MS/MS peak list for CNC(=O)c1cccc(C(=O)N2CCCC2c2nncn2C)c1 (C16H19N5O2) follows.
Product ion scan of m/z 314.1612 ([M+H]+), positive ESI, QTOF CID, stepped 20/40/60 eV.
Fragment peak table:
162.0559 (100, C9H8NO2+), 314.1620 (32, C16H20N5O2+), 106.0659 (27, C7H8N+), 231.1132 (18, C13H15N2O2+), 134.0609 (14, C8H8NO+), 245.1040 (9), 103.0186 (6, C7H3O+), 84.0564 (3, C3H6N3+)
CCS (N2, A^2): 170.4
